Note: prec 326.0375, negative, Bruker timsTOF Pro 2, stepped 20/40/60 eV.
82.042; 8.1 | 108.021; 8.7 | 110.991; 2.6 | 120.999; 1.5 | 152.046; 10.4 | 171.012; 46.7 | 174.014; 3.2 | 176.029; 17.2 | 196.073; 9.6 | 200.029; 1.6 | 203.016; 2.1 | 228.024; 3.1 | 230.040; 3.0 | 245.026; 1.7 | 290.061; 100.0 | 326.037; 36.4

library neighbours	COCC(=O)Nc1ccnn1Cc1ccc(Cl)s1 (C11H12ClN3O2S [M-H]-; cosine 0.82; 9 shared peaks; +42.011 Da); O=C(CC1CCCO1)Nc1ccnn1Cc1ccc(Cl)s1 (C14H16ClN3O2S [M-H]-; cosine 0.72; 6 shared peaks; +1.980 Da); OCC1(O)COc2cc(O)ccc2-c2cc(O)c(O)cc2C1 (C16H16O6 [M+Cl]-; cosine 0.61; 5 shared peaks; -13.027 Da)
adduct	[M-H]-
candidate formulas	C10H17NO7S2 (+0.4 ppm), C13H14ClN3O3S (+1.0 ppm), C11H10F5N3OS (-5.2 ppm), C10H13Cl2F2N5O (-5.3 ppm); 89 CHNOPSFCl formulas within 10 ppm
formula	C13H14ClN3O3S
precursor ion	C13H13ClN3O3S-
fragments	290.061 C13H12N3O3S-; 196.073 C8H10N3O3-; 176.029 C8H6N3S-; 152.046 C6H6N3O2-; 108.021 C4H2N3O-
name	N-{1-[(5-chlorothiophen-2-yl)methyl]-1H-pyrazol-5-yl}-1,4-dioxane-2-carboxamide
smiles	O=C(Nc1ccnn1Cc1ccc(Cl)s1)C1COCCO1
